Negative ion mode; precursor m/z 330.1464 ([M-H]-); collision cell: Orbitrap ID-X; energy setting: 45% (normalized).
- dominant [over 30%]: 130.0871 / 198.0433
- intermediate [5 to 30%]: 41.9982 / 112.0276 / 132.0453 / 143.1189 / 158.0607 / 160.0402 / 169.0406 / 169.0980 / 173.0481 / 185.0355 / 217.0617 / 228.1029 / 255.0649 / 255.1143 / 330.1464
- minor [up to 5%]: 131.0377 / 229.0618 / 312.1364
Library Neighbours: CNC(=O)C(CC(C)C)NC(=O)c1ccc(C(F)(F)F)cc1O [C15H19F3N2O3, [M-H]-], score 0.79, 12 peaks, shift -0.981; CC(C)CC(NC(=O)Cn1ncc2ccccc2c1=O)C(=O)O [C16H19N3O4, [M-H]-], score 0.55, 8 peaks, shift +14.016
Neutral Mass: 331.1532
Formula: C17H21N3O4
Fragments: 217.0617 C11H9N2O3-; 198.0433 C11H6N2O2-; 169.0406 C10H5N2O-; 160.0402 C9H6NO2-; 132.0453 C8H6NO-
Groups: amide, pyridine, furan
Smiles: CNC(=O)C(CC(C)C)NC(=O)c1ccc(-c2ccco2)[nH]c1=O
